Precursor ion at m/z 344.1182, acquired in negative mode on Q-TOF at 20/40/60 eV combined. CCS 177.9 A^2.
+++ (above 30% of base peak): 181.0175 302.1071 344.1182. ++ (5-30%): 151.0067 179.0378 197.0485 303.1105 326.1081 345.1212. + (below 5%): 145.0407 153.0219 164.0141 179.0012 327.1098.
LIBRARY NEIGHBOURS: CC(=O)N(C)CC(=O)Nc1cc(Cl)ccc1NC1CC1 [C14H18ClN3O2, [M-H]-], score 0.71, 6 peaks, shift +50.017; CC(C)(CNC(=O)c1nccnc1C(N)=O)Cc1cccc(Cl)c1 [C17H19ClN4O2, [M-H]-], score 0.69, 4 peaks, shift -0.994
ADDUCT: [M-H]-
FORMULA: C18H20ClN3O2
FRAGMENTS: 326.1081 C18H17ClN3O-; 302.1071 C16H17ClN3O-; 181.0175 C8H6ClN2O-; 179.0378 C9H8ClN2-; 151.0067 C7H4ClN2-
GROUPS: amide, aniline nitrogen, benzene ring, aryl chloride
SMILES: CC(=O)Nc1ccc(Cl)cc1NCC(=O)NC(C)c1ccccc1
